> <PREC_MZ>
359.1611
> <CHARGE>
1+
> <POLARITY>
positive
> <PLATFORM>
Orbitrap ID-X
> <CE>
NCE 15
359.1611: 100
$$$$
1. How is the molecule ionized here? [M+H]+
2. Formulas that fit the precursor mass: C16H23FN2O6 (-0.5 ppm), C20H18N6O (-1.1 ppm), C13H24F2N2O7 (-3.7 ppm), C9H20F6N6O2 (-3.8 ppm); 36 CHNOPSFCl formulas within 5 ppm
3. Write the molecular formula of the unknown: C20H18N6O
4. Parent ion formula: C20H19N6O+
